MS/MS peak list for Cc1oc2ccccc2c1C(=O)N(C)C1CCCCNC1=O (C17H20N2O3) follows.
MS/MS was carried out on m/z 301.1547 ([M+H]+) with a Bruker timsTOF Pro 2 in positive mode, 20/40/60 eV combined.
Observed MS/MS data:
159.045, 1000 (C10H7O2+)
103.055, 152 (C8H7+)
77.039, 83 (C6H5+)
131.050, 45 (C9H7O+)
301.154, 36 (C17H21N2O3+)
143.119, 23 (C7H15N2O+)
Collision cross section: 169.7
